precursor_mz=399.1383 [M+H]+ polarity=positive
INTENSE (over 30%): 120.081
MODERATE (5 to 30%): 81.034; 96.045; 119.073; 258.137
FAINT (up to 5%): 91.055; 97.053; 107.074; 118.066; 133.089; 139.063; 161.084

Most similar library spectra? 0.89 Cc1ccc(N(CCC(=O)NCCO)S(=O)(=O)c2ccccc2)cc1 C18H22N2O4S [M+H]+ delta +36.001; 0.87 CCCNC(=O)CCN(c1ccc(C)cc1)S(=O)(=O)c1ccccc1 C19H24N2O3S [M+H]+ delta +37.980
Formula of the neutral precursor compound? C21H22N2O4S
Write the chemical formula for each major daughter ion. 258.137 C15H18N2O2+; 120.081 C8H10N+; 81.034 C5H5O+
Output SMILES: Cc1ccc(N(CCC(=O)NCc2ccco2)S(=O)(=O)c2ccccc2)cc1
Instrument: Bruker timsTOF Pro 2
Which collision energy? 40 eV
CCS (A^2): 193.3
